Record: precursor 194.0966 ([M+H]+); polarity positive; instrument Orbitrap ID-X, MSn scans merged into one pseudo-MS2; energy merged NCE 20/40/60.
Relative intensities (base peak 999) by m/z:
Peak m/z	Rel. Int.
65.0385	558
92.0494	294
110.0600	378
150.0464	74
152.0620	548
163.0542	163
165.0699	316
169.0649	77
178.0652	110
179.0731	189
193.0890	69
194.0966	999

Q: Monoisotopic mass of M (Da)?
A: 193.0891
Q: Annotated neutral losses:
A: CH3 (a methyl radical) to 179.0731
Q: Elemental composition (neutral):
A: C14H11N
Q: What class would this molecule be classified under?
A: Pyridines and derivatives / Methylpyridines
Q: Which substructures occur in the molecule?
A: benzene ring, pyridine, alkyne
Q: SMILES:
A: Cc1cccc(C#Cc2ccccc2)n1
Q: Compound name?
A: MPEP
